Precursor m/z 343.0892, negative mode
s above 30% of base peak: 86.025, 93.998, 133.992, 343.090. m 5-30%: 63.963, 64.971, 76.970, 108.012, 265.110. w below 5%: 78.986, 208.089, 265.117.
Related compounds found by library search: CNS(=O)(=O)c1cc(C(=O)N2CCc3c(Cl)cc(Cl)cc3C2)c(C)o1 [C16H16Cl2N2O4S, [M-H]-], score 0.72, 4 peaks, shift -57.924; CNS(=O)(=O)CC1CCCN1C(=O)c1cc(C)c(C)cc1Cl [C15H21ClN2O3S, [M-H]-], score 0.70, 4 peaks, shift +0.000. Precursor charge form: [M-H]-. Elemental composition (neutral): C15H21ClN2O3S. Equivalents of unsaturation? 6. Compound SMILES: CNS(=O)(=O)CC(=O)N(Cc1ccccc1Cl)C1CCCC1. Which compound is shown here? N-[(2-chlorophenyl)methyl]-N-cyclopentyl-2-(methylsulfamoyl)acetamide. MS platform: Bruker timsTOF Pro 2. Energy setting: 20/40/60 eV combined. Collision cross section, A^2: 177.3.
